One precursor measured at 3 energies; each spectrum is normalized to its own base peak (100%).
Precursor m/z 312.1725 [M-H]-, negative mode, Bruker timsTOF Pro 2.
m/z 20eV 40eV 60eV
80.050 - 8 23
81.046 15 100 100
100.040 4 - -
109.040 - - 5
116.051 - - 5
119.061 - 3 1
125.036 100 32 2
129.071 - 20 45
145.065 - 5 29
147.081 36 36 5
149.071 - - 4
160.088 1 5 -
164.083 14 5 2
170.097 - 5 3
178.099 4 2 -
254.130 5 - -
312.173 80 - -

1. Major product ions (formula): 164.083 C8H10N3O-; 147.081 C10H11O-; 145.065 C10H9O-; 129.071 C10H9-; 81.046 C4H5N2-; 80.050 C5H6N-
2. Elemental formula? C18H23N3O2
3. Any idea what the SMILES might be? Cc1ccc(C)c(C2CN(C(=O)c3cc(C)n[nH]3)C(C)CO2)c1
